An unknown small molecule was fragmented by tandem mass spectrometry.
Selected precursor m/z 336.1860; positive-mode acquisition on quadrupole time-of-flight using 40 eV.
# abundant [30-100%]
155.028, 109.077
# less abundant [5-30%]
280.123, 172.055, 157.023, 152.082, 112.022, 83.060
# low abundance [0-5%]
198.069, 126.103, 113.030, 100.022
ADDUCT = [M+H]+
FORMULA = C16H25N5OS
SMILES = Cc1nn(C(C)(C)C)cc1C(C)NC(=O)NCc1scnc1C
